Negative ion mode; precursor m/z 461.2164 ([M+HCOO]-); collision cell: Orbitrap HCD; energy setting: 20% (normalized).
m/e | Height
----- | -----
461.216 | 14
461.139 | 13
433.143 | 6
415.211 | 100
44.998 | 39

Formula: C24H32O6
Neutral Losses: CH2O2 (formic acid from the adduct) to 415.211
Rdbe: 9
Np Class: Terpenoids / Steroids / Bufadienolides
Smiles: C12(C)C(=O)C(O)C3C(CCC4CC(O)CCC43C)C1(O)CCC2c1ccc(=O)oc1
Name: Arenobufagin
